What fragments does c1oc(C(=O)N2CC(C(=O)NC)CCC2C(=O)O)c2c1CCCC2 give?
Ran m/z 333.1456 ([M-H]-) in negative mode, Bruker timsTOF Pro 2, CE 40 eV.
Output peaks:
m/z	Relative intensity	Ion
289.155	8	C16H21N2O3-
232.135	14	C14H18NO2-
214.124	3	C14H16NO-
204.140	3	C13H18NO-
164.071	2	C9H10NO2-
141.102	5	C7H13N2O-
123.081	15	C8H11O-
121.066	100	C8H9O-
112.076	8	C6H10NO-
110.061	7	C6H8NO-
93.035	7	C6H5O-
